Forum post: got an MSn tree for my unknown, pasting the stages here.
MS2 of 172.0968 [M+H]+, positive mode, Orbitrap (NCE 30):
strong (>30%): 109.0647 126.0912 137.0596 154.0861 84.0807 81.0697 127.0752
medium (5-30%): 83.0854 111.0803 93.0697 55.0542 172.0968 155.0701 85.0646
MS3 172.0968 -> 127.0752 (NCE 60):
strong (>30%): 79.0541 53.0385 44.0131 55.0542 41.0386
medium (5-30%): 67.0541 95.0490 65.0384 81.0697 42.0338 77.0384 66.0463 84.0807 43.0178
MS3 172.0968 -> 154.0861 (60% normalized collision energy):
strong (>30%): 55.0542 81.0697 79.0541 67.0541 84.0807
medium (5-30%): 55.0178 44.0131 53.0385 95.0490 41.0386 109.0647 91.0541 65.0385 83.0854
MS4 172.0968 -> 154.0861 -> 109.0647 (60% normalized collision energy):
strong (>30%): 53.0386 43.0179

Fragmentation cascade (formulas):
C8H14NO3+ -(CH3NO)-> C7H11O2+
C8H14NO3+ -(H2O)-> C8H12NO2+ -(CH3NO)-> C7H9O+
{"formula": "C8H13NO3", "smiles": "CC1(CCC(=O)O)CCC(=O)N1"}
